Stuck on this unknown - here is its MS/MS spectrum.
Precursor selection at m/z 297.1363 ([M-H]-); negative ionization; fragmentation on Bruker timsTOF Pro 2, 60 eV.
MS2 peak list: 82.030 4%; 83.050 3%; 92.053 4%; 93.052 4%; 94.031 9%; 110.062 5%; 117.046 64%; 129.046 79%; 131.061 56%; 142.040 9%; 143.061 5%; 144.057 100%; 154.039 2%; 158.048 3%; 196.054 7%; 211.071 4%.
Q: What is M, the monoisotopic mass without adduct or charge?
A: 298.1430
Q: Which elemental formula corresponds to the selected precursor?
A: C16H17N4O2-
Q: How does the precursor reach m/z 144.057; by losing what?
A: C8H11NO2
Q: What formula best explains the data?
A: C16H18N4O2
Q: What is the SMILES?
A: Cc1noc(C)c1CCNC(=O)Cc1c[nH]c2ncccc12
